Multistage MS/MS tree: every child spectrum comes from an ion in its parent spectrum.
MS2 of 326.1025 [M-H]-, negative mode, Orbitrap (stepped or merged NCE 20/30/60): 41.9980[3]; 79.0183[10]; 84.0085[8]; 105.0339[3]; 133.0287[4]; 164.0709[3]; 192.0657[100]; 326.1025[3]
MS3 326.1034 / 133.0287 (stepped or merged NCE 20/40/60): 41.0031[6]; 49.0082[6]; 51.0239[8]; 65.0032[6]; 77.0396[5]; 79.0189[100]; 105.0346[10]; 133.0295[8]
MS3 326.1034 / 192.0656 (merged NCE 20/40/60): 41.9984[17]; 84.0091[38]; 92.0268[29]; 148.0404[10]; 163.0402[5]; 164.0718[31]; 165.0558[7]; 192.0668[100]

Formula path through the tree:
C18H16NO5-, minus C10H11NO3 gives C8H5O2-
C18H16NO5-, minus C8H6O2 gives C10H10NO3-
{"formula": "C18H17NO5", "smiles": "COc1cccc(C(=O)NCC(O)c2ccc(-c3ccco3)o2)c1"}
